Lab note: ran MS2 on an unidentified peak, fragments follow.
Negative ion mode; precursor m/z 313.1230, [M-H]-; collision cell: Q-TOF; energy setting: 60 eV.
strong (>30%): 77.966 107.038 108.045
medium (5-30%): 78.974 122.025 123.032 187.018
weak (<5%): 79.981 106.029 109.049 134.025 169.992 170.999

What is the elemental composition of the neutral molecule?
C14H22N2O4S
Structure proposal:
CCCC(CCC)C(=O)Nc1cc(S(N)(=O)=O)ccc1O
